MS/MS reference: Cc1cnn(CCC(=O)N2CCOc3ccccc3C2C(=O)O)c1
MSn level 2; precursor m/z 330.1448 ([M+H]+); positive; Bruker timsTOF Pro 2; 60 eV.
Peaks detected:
83.061   1.000 C4H7N2+, 91.055   0.059 C7H7+, 95.062   0.071 C5H7N2+, 98.061   0.078 C5H8NO+, 103.055   0.070 C8H7+, 121.066   0.069 C8H9O+, 131.050   0.130 C9H7O+, 148.077   0.928 C9H10NO+
